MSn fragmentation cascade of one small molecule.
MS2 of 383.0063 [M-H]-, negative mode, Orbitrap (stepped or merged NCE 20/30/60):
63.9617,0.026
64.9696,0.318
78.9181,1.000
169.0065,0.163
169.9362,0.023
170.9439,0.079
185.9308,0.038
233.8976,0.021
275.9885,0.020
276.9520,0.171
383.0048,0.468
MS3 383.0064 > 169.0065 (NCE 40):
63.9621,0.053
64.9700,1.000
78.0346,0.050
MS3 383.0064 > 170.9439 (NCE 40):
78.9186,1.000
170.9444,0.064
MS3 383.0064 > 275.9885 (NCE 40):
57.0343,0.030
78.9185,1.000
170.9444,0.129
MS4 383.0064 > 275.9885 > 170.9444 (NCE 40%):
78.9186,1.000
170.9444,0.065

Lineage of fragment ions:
C15H16BrN2O3S- -(C9H11BrO)-> C6H5N2O2S-
C15H16BrN2O3S- -(C9H12N2O2S)-> C6H4BrO-
1. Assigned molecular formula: C15H17BrN2O3S
2. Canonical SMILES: CCCOc1cc(S(=O)(=O)NCc2ccncc2)ccc1Br
